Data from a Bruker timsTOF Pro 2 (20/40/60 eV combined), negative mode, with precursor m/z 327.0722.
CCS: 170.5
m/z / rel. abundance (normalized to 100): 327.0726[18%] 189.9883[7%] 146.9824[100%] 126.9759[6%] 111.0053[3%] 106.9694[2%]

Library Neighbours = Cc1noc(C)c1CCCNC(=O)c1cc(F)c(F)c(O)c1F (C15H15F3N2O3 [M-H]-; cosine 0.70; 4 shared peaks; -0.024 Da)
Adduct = [M-H]-
Formula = C15H15ClF2N2O2
Fragments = 189.9883 C7H3ClF2NO-, 146.9824 C6H2ClF2-, 126.9759 C6HClF-
Smiles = Cc1noc(C)c1C(C)(C)NC(=O)c1ccc(Cl)c(F)c1F
Name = 4-chloro-N-[2-(3,5-dimethyl-1,2-oxazol-4-yl)propan-2-yl]-2,3-difluorobenzamide
